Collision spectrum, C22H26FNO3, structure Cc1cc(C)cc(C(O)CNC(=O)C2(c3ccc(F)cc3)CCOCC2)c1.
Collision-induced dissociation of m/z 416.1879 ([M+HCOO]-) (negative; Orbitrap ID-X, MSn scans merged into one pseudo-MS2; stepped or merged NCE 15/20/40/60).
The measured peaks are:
SMALL: 162.0923 [C10H12NO-] | MEDIUM: 41.9983 [CNO-], 44.9977, 177.0719 [C11H10FO-], 179.0877 [C11H12FO-], 190.0872 [C11H12NO2-] | LARGE: 370.1820 [C22H25FNO3-]
